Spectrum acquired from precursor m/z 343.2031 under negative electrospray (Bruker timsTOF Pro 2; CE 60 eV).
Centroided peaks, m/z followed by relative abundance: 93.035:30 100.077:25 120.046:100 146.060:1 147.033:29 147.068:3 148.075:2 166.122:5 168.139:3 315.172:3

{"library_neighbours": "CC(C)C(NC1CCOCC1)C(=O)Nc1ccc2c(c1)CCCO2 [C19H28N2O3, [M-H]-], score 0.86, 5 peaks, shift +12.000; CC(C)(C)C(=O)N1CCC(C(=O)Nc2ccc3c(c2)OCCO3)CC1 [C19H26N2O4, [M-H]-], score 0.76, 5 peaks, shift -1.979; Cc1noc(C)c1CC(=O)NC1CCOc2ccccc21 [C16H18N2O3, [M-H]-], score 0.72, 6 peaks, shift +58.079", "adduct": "[M-H]-", "candidate_formulas": "C11H30FN6O3P (+0.8 ppm), C20H28N2O3 (+1.1 ppm), C15H31F3N2OS (-1.6 ppm), C15H26F2N6O (-9.4 ppm), C12H29FN4O6 (+9.5 ppm); 26 CHNOPSFCl formulas within 10 ppm", "formula": "C20H28N2O3", "fragments": "168.139 C10H18NO-; 166.122 C10H16NO-; 147.033 C8H5NO2-; 120.046 C7H6NO-; 100.077 C5H10NO-; 93.035 C6H5O-", "groups": "amide, benzene ring, piperidine", "smiles": "CC(C)(C)C(=O)N1CCC(C(=O)Nc2ccc3c(c2)CCCO3)CC1"}
